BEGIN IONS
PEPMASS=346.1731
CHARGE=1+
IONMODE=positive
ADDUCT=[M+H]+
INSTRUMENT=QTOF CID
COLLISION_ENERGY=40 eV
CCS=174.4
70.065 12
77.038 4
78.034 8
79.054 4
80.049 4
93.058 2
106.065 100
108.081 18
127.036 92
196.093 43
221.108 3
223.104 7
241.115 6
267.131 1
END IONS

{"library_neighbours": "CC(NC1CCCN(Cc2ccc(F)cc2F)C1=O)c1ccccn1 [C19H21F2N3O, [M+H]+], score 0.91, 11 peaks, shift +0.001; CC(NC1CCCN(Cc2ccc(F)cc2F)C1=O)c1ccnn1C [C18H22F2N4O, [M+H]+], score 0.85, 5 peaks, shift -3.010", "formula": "C19H21F2N3O", "precursor_ion": "C19H22F2N3O+", "fragments": "196.093 C11H12F2N+; 127.036 C7H5F2+; 106.065 C7H8N+", "rdbe": "10", "groups": "lactam, secondary amine, benzene ring, pyridine, aryl fluoride", "name": "1-[(2,4-difluorophenyl)methyl]-3-{[1-(pyridin-3-yl)ethyl]amino}piperidin-2-one", "smiles": "CC(NC1CCCN(Cc2ccc(F)cc2F)C1=O)c1cccnc1"}
